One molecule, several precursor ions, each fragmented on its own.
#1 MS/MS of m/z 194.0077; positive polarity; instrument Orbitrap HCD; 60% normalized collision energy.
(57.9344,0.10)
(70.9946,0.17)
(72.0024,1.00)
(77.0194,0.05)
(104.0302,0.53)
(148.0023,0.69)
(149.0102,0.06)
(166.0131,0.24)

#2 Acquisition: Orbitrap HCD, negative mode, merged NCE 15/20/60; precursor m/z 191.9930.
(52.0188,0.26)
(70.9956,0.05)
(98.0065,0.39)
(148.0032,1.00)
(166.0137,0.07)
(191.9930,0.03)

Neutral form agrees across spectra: 193.0004 from 194.0077 as [M+H]+; 193.0003 from 191.9930 as [M-H]-.
Q: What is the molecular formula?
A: C6H5F2NO2S
Q: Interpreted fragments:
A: from the [M+H]+ precursor, 166.0131 C5H6F2NOS+; 149.0102 C5H5F2NS+; 148.0023 C5H4F2NS+
Q: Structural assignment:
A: Cc1csc(C(F)(F)C(=O)O)n1
